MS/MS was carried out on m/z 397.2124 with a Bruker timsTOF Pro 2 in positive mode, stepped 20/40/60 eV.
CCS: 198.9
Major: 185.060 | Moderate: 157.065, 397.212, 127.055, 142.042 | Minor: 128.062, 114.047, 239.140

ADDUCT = [M+H]+
NEUTRAL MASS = 396.2049
PRECURSOR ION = C23H29N2O4+
FRAGMENTS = 185.060 C12H9O2+, 157.065 C11H9O+, 142.042 C10H6O+, 127.055 C10H7+
FORMULA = C23H28N2O4
RDBE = 11
GROUPS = amide; methoxy; benzene ring; piperidine; morpholine
SMILES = COc1ccc(C(=O)N2CCCC(C(=O)N3CCOC(C)C3)C2)c2ccccc12
